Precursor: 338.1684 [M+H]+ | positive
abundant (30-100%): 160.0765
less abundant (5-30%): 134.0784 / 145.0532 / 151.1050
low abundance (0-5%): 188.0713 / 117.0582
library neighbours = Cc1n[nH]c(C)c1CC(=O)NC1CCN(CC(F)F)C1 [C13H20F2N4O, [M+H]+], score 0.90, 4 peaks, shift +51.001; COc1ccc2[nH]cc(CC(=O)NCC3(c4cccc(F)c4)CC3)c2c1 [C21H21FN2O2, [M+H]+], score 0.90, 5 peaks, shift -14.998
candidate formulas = C16H26ClF2NO2 (-2.6 ppm), C17H21F2N3O2 (+2.8 ppm), C19H28ClNS (-5.9 ppm); 35 CHNOPSFCl formulas within 10 ppm
formula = C17H21F2N3O2
groups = amide, methoxy, tertiary amine, benzene ring, indole, pyrrolidine
smiles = COc1ccc2[nH]cc(CC(=O)NC3CCN(CC(F)F)C3)c2c1
instrument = Bruker timsTOF Pro 2
collision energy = 40 eV
ccs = 179.0
